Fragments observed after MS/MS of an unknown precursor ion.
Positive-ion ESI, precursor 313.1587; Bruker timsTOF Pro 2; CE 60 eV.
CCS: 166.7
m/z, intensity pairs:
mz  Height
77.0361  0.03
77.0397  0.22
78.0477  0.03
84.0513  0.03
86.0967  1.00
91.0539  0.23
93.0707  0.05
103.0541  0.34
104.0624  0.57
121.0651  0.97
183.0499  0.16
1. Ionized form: [M+H]+
2. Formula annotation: C15H24N2O3S
3. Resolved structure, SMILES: CC(C)N(C)CC(=O)NCCc1ccc(S(C)(=O)=O)cc1
4. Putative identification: N-[2-(4-methanesulfonylphenyl)ethyl]-2-[methyl(propan-2-yl)amino]acetamide
